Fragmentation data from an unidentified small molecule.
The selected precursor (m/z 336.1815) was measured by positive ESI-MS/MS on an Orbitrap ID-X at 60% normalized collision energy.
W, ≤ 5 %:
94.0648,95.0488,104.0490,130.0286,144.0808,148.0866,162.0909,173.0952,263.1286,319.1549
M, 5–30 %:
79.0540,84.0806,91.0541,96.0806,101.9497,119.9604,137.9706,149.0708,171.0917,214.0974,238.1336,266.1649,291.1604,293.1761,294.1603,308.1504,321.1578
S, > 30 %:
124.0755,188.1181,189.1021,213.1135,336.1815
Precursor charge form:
[M+H]+
Candidate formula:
C19H21N5O
Assigned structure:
CCc1ccc2nc(Nc3nc(=O)c4c([nH]3)CCCC4)nc(C)c2c1
